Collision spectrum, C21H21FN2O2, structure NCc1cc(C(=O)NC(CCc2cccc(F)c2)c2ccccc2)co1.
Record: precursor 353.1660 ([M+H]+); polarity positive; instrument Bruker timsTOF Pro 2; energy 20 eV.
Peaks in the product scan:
Strong (30-100%) | 91.055 117.070 [C9H9+] 135.061 [C9H8F+] 141.066 [C6H9N2O2+] 353.166 [C21H22FN2O2+]
Medium (5-30%) | 124.040 [C6H6NO2+] 213.108 [C15H14F+] 336.140 [C21H19FNO2+]
CCS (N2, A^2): 180.0
